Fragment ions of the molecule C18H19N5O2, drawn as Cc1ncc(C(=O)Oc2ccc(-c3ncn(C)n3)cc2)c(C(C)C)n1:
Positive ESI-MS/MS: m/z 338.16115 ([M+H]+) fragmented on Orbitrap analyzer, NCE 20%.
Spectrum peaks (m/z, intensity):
abundant | 338.16105
less abundant | 163.08657, 176.08197
low abundance | 122.05994
